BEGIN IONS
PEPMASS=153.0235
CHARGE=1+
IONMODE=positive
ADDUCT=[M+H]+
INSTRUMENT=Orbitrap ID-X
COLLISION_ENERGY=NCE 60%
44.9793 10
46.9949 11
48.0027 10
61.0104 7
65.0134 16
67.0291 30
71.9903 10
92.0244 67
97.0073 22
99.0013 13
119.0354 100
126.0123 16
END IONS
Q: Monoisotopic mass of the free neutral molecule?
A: 152.0157
Q: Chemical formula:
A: C5H4N4S
Q: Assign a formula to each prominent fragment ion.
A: 119.0354 C5H3N4+
Q: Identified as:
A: mercaptopurine
Q: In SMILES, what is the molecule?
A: Sc1ncnc2nc[nH]c12
